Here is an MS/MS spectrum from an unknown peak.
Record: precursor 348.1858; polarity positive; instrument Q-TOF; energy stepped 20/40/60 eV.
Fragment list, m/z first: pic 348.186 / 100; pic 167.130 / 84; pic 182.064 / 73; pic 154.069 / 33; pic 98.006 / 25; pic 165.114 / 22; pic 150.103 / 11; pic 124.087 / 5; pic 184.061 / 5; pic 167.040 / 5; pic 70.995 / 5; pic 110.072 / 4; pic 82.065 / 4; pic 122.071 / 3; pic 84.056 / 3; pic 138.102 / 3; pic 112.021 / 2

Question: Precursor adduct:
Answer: [M+H]+
Question: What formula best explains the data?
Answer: C17H25N5OS
Question: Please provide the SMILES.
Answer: Cc1nc(C2CCN(C(=O)Cc3csc(C(C)(C)C)n3)CC2)n[nH]1
